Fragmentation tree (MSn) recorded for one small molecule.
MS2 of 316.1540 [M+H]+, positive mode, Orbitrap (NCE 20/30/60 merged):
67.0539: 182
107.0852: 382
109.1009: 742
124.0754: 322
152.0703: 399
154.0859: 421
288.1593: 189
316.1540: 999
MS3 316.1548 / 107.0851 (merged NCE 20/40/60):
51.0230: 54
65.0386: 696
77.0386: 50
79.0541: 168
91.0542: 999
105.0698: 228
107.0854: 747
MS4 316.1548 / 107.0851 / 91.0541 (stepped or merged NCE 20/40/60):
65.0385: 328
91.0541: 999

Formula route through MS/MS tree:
C18H22NO4+, minus C10H11NO4 gives C8H11+, minus CH4 gives C7H7+
formula: C18H21NO4
smiles: COc1ccc(N2C(=O)C3CC(C)=C(C)CC3C2=O)c(OC)c1
